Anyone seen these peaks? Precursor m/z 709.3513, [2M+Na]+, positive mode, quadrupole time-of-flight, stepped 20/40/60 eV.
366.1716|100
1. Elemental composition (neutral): C18H22FN5O
